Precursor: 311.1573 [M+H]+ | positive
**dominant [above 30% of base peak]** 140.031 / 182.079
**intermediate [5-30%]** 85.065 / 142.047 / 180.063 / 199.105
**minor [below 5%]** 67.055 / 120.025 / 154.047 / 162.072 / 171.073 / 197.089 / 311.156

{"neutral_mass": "310.1493", "candidate_formulas": "C16H20F2N2O2 (+2.4 ppm), C14H25F2O3P (-2.9 ppm), C19H19FN2O (+6.1 ppm), C9H17F3N8O (+7.4 ppm), C15H22N2O5 (-9.2 ppm); 27 CHNOPSFCl formulas within 10 ppm", "formula": "C16H20F2N2O2", "smiles": "O=C(NC1CCN(c2c(F)cccc2F)C1)C1CCOCC1", "name": "N-[1-(2,6-difluorophenyl)pyrrolidin-3-yl]oxane-4-carboxamide", "instrument": "Bruker timsTOF Pro 2", "collision_energy": "40 eV", "ccs": "169.7"}
